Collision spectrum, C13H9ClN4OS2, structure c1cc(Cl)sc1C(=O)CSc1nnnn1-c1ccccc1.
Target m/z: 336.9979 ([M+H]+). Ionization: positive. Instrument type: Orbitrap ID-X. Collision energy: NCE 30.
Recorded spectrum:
44.9791 <33> CHS+
105.0694 <10>
117.0443 <23>
118.9714 <10> C4H4ClS+
119.0601 <38>
130.9714 <43> C5H4ClS+
144.9507 <33> C5H2ClOS+
145.0759 <11>
148.9279 <78>
149.0167 <9>
150.0243 <24>
158.9665 <19> C6H4ClOS+
162.9436 <100> C5H4ClS2+
163.0325 <43>
190.9386 <33> C6H4ClOS2+
219.9987 <20>
293.9814 <10>
